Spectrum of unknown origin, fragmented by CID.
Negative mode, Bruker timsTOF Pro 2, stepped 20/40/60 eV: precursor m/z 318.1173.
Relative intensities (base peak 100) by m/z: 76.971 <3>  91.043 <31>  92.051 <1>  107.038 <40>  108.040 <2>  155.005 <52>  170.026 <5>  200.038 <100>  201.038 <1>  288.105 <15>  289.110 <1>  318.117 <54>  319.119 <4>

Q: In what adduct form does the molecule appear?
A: [M-H]-
Q: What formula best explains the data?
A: C17H21NO3S
Q: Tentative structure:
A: Cc1cccc(C)c1CNc1ccc(S(=O)(=O)CCO)cc1
